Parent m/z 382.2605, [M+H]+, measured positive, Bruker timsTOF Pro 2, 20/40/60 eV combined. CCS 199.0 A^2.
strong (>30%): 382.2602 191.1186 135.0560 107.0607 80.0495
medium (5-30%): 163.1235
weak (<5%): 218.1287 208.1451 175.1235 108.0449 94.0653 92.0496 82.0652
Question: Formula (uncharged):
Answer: C22H31N5O
Question: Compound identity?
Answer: 1-(butan-2-yl)-5-cyclopropyl-N-{1-[(pyridin-3-yl)methyl]piperidin-4-yl}-1H-pyrazole-4-carboxamide
Question: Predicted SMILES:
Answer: CCC(C)n1ncc(C(=O)NC2CCN(Cc3cccnc3)CC2)c1C1CC1
